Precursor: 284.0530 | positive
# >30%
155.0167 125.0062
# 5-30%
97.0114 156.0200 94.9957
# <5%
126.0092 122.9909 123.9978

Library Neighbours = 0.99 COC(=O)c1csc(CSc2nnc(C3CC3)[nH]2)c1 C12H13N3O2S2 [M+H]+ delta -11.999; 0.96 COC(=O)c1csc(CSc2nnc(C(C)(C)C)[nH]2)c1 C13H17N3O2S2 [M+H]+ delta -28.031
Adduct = [M+H]+
Formula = C11H13N3O2S2
Fragments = 155.0167 C7H7O2S+; 125.0062 C6H5OS+; 122.9909 C6H3OS+; 97.0114 C5H5S+; 94.9957 C5H3S+
Groups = ester; methoxy; thioether; thiophene
Smiles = CCc1nnc(SCc2cc(C(=O)OC)cs2)[nH]1
Name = methyl 5-{[(5-ethyl-4H-1,2,4-triazol-3-yl)sulfanyl]methyl}thiophene-3-carboxylate
Instrument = Bruker timsTOF Pro 2
Collision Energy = 40 eV
Ccs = 161.1
